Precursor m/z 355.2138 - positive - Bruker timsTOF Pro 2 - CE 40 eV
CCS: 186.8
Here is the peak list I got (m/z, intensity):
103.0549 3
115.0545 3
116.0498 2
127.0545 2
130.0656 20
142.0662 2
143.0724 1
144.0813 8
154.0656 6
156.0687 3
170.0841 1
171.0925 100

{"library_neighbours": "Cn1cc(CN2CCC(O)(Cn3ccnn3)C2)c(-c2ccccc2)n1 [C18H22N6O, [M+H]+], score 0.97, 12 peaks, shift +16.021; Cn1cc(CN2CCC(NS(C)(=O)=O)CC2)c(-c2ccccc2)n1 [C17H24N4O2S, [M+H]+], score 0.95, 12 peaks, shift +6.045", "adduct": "[M+H]+", "formula": "C20H26N4O2", "smiles": "Cn1cc(CN2CCN(C(=O)C3CCCO3)CC2)c(-c2ccccc2)n1"}
